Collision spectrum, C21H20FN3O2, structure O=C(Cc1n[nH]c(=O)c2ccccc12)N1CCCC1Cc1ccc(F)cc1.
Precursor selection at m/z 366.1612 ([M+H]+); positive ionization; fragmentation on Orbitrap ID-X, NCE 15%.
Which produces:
MZ|norm. int.|Ion
180.1183|0.11|C11H15FN+
187.0502|0.05|C10H7N2O2+
366.1608|1.00|C21H21FN3O2+
